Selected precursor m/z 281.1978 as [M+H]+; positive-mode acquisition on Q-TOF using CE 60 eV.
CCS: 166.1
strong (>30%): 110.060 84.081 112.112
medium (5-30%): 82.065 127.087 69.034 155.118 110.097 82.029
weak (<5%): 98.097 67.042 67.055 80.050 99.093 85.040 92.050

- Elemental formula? C14H24N4O2
- Groups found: tertiary amine; urea; pyrrolidine
- Compound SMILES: CCN1CCCC1CNC(=O)NCc1nc(C)c(C)o1
